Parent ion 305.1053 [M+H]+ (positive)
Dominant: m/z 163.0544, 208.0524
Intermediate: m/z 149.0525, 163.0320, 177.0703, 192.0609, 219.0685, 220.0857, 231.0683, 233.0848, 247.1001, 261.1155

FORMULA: C14H13FN4O3
GROUPS: carboxylic acid; amide; benzene ring; aryl fluoride
SMILES: O=C(O)CN(C(=O)c1ccc(-n2cncn2)c(F)c1)C1CC1
INSTRUMENT: Bruker timsTOF Pro 2
COLLISION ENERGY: 40 eV
CCS: 176.8
